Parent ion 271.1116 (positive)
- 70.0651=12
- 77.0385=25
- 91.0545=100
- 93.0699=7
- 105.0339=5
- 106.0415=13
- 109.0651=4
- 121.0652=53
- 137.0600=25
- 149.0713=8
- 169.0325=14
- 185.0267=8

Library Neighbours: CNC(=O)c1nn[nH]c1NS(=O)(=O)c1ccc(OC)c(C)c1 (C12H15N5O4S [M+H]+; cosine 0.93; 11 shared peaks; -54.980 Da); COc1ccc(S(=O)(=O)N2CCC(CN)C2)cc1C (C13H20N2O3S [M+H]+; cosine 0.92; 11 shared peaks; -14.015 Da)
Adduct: [M+H]+
Formula: C12H18N2O3S
Precursor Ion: C12H19N2O3S+
Fragments: 121.0652 C8H9O+, 91.0545 C7H7+, 77.0385 C6H5+
Smiles: C1NCCC1NS(=O)(=O)c1ccc(OC)c(C)c1
Instrument: Bruker timsTOF Pro 2
Collision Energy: 40 eV
Ccs: 164.8
